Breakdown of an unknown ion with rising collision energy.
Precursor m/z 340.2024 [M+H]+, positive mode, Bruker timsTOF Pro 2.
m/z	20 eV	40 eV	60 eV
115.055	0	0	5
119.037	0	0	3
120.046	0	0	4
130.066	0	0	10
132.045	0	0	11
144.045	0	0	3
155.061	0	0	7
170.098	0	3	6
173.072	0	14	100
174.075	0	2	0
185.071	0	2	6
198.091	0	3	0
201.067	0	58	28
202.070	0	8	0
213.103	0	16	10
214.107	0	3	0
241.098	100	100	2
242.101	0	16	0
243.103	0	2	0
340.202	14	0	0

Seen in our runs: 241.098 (C14H13N2O2+) tops the low-energy scan, 173.072 (C10H9N2O+) tops the high-energy scan.
1. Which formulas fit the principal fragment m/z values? 241.098 C14H13N2O2+; 213.103 C13H13N2O+; 201.067 C11H9N2O2+; 173.072 C10H9N2O+
2. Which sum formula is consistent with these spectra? C20H25N3O2
3. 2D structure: CN(CC1CCC1)C(=O)CCc1nc2ccccc2c(=O)n1C1CC1
